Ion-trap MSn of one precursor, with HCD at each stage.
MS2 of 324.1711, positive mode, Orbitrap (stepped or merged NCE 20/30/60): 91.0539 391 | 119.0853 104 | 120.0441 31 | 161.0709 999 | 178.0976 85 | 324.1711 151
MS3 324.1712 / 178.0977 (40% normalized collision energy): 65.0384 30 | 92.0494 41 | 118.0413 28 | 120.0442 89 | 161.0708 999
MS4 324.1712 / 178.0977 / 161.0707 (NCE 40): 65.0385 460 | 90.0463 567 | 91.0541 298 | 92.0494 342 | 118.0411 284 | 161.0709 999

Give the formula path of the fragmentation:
C19H22N3O2+, minus C10H10O gives C9H12N3O+, minus H3N gives C9H9N2O+
1. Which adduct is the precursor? [M+H]+
2. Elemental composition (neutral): C19H21N3O2
3. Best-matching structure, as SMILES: CCC(C(=O)NCc1cc(-c2ccco2)n(C)n1)c1ccccc1
